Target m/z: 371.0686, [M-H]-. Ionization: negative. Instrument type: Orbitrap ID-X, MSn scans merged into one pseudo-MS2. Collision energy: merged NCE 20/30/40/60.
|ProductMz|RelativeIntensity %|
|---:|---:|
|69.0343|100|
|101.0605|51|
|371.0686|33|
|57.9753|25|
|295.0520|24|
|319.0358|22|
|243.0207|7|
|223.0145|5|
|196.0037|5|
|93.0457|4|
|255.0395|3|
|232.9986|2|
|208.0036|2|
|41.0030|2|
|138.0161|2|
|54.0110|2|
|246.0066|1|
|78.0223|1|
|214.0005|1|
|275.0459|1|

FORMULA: C16H15F3N2O3S
FRAGMENTS: 319.0358 C15H9F2N2O2S-, 295.0520 C14H10F3N2S-, 243.0207 C10H6F3N2S-, 101.0605 C5H9O2-, 69.0343 C4H5O-
SMILES: CCC(C(=O)Nc1nc(-c2c(F)cc(F)cc2F)c(C)s1)C(=O)OC
